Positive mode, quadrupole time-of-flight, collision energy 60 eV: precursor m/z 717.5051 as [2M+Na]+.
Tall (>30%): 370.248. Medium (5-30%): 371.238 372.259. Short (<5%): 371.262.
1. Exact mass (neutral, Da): 347.2573
2. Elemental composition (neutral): C20H33N3O2
3. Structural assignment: Cc1cc(C(C)(C)C)cc(C)c1CCNC(=O)C(NC(N)=O)C(C)C
